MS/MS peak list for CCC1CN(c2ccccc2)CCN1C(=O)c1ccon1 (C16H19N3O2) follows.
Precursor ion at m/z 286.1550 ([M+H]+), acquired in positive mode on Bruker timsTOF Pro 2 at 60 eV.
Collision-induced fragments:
major [above 30% of base peak]:
96.009
moderate [5-30%]:
139.051, 118.066, 106.066, 95.025, 77.039
minor [below 5%]:
120.081, 117.058, 91.055, 79.055
